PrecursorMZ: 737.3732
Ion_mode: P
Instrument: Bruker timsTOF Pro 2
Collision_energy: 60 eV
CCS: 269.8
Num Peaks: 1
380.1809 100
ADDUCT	[2M+Na]+
NEUTRAL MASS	357.1916
FORMULA	C19H26F3NO2
